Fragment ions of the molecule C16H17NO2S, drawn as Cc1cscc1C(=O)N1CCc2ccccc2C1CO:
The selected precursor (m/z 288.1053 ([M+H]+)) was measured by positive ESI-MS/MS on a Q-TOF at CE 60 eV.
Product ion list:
91.0550 [5] C7H7+
97.0110 [61] C5H5S+
117.0708 [2] C9H9+
125.0063 [100] C6H5OS+
128.0621 [9] C10H8+
130.0661 [2] C9H8N+
CCS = 162.2
